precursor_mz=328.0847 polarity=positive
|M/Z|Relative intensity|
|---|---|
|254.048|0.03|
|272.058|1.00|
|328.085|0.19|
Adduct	[M+H]+
Formula	C17H14ClN3O2
Fragments	272.058 C14H11ClN3O+; 254.048 C14H9ClN3+
Rdbe	12
Groups	amide, benzene ring, aryl chloride
Smiles	CCC(=O)Nc1ccccc1-c1nc2cc(Cl)ccc2[nH]c1=O
Instrument	Orbitrap ID-X
Collision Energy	NCE 15%
